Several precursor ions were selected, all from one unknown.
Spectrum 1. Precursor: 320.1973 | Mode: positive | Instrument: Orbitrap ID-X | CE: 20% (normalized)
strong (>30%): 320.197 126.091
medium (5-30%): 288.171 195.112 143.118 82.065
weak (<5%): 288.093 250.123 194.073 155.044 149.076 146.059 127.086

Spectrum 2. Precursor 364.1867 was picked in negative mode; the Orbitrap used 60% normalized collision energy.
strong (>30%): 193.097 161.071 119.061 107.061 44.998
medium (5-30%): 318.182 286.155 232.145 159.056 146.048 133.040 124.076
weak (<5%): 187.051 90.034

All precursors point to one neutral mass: 319.1900 from 320.1973 as [M+H]+; 319.1885 from 364.1867 as [M+HCOO]-.
FORMULA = C17H25N3O3
FRAGMENTS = from the [M+HCOO]- precursor, 286.155 C16H20N3O2-, 193.097 C10H13N2O2-, 161.071 C9H9N2O-, 119.061 C7H7N2-, 107.061 C6H7N2-
SMILES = COC(C)C(=O)Nc1cccc(NC(=O)CCC2CCNC2)c1
